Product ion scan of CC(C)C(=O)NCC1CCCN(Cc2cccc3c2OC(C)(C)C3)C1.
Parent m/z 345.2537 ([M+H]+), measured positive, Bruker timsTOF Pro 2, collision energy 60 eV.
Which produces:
m/z (Th) | RelativeIntensity
:--- | :---
77.039 | 0.03
91.055 | 0.68
105.071 | 0.19
115.055 | 0.02
117.070 | 0.03
119.050 | 1.00
128.063 | 0.05
133.066 | 0.07
133.102 | 0.06
143.086 | 0.04
146.073 | 0.05
161.097 | 0.39
Ion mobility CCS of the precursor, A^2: 184.9
